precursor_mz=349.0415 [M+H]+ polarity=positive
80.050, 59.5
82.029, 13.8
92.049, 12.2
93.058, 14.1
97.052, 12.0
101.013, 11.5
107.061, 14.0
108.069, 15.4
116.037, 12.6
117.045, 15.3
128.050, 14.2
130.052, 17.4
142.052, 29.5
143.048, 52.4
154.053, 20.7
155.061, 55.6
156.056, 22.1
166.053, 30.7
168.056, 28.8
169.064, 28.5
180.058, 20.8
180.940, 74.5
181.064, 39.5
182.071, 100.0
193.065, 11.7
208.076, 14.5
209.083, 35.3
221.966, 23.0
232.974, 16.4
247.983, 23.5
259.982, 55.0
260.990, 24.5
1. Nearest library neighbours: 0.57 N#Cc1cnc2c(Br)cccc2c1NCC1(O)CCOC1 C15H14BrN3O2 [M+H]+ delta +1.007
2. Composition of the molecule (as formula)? C13H13BrN6O
3. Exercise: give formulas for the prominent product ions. 259.982 C11H7BrN3+; 182.071 C11H8N3+; 180.940 C6H2BrN2+; 168.056 C10H6N3+; 80.050 C5H6N+
4. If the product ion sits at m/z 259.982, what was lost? C2H7N3O
5. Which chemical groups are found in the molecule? methoxy; nitrile; pyridine; pyrrolidine; aryl bromide
6. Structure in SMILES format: n1nc(C2CN(c3ncc(Br)cc3C#N)CC2OC)c[nH]1
7. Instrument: Bruker timsTOF Pro 2
8. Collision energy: 60 eV
9. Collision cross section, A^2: 170.5
